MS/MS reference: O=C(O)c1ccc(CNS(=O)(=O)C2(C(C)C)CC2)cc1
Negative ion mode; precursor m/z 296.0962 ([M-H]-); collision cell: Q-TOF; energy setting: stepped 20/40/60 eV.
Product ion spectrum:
[78.9725,3]
[79.9804,16]
[147.0484,3]
[162.0597,100]
[252.1059,17]
[296.0960,45]
